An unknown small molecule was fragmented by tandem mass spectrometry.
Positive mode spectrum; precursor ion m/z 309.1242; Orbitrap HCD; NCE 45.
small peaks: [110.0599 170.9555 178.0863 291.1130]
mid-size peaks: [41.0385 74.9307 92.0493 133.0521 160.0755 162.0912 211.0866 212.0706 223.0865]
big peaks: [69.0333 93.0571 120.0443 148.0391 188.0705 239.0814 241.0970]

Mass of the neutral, [M+H]+ basis: 309.1242 - 1.0073 = 308.1169 Da
Candidate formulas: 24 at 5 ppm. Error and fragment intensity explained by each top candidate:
C9H18FN6O3P +2.3 ppm, 84%
C18H16N2O3 +2.7 ppm, 98%
C8H14F2N8O3 +4.0 ppm, 83%
Record: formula C18H16N2O3; mass accuracy +2.7 ppm; RDBE 12; chosen by fragment support.
Fragment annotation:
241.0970 C14H13N2O2+, loss of C4H4O
239.0814 C14H11N2O2+, loss of C4H6O
212.0706 C13H10NO2+, loss of C5H7NO
211.0866 C13H11N2O+, loss of C5H6O2
188.0705 C11H10NO2+, loss of C7H7NO
148.0391 C8H6NO2+, loss of C10H11NO
120.0443 C7H6NO+, loss of C11H11NO2
93.0571 C6H7N+, loss of C12H10NO3
69.0333 C4H5O+, loss of C14H12N2O2
Result: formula C18H16N2O3, SMILES Cc1ccc2c(c1)NC(=O)c1cc(NC(=O)C3CC3)ccc1O2
